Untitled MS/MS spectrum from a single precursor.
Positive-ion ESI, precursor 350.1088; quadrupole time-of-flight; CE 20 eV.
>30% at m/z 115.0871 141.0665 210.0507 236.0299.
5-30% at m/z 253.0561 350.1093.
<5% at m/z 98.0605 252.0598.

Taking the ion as [M+H]+, the neutral mass is 350.1088 - 1.0073 = 349.1015 Da.
Candidates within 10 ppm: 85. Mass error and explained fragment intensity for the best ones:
C16H20N3O2PS +0.4 ppm, 100%
C15H16FN5O2S +1.9 ppm, 100%
C14H15N5O6 -2.0 ppm, 100%
Coverage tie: C15H16FN5O2S and C14H15N5O6. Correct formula C15H16FN5O2S, mass error +1.9 ppm, RDBE 10.
Breaking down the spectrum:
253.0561 C10H10FN4OS+, loss of C5H7NO
236.0299 C10H7FN3OS+, loss of C5H10N2O
210.0507 C9H9FN3S+, loss of C6H8N2O2
141.0665 C6H9N2O2+, loss of C9H8FN3S
115.0871 C5H11N2O+, loss of C10H6FN3OS
98.0605 C5H8NO+, loss of C10H9FN4OS
Putative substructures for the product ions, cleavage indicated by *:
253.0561 *NC(=O)Nc1nnc(Cc2cccc(F)c2)s1
236.0299 *C(=O)Nc1nnc(Cc2cccc(F)c2)s1
210.0507 *Nc1nnc(Cc2cccc(F)c2)s1
141.0665 *C(=O)NC1CC(=O)N(C)C1
Output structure CN1CC(NC(=O)Nc2nnc(Cc3cccc(F)c3)s2)CC1=O, formula C15H16FN5O2S.
